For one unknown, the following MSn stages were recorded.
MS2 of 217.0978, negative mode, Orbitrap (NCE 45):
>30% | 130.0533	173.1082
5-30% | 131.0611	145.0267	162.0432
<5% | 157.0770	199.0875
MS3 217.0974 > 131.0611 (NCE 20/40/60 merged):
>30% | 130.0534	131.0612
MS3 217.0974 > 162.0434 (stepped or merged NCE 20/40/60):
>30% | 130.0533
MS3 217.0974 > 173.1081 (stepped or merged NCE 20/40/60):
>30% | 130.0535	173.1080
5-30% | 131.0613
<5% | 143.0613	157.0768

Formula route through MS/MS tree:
C12H13N2O2- -(C4H6O2)-> C8H7N2-
C12H13N2O2- -(CO2)-> C11H13N2-
How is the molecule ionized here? [M-H]-. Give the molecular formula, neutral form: C12H14N2O2. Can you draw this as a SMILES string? CC(C)(Cc1nc2ccccc2[nH]1)C(=O)O.
